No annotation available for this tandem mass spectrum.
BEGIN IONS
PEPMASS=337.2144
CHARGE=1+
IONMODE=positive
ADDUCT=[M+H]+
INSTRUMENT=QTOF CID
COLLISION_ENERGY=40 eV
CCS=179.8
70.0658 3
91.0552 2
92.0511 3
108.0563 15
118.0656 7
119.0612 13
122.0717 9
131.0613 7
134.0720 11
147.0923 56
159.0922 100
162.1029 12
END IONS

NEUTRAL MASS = 336.2062
PRECURSOR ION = C19H25N6+
FRAGMENTS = 162.1029 C9H12N3+; 159.0922 C10H11N2+; 147.0923 C9H11N2+; 119.0612 C7H7N2+; 108.0563 C5H6N3+
FORMULA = C19H24N6
RDBE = 11
GROUPS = secondary amine, benzene ring, piperidine, imidazole, pyrimidine
SMILES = c1cnc(N2CCC(NCc3nc4ccccc4n3CC)CC2)nc1
